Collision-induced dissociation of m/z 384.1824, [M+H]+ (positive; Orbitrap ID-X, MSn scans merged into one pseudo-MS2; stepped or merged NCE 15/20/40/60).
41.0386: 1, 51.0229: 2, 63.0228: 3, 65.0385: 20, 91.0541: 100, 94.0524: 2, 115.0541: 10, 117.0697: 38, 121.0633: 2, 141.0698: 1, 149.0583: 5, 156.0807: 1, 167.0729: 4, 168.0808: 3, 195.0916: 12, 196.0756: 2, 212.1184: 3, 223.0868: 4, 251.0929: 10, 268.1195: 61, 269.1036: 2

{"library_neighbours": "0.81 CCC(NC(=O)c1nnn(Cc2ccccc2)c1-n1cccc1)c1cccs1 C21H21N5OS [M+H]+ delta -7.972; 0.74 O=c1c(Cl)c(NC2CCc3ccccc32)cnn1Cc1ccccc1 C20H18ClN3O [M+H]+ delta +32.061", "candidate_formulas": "C23H21N5O (+1.3 ppm), C14H30ClN5O3S (-1.7 ppm), C17H28F3NO3S (+2.4 ppm), C15H25N7O3S (+3.0 ppm), C14H28Cl2FN7 (-4.2 ppm); 34 CHNOPSFCl formulas within 5 ppm", "formula": "C23H21N5O", "rdbe": "16", "smiles": "O=C(NC1CCc2ccccc21)c1nnn(Cc2ccccc2)c1-n1cccc1"}
